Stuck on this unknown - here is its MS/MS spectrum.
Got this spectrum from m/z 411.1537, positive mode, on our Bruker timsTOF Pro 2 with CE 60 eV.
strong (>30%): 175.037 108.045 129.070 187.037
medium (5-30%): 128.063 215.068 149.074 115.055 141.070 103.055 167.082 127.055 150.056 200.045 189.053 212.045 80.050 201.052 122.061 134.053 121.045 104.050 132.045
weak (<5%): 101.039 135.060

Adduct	[M+H]+
Formula	C20H21F3N2O4
Smiles	O=C(CCc1ccc(=O)[nH]c1)NC1(c2cccc(OC(F)(F)F)c2)CCOCC1
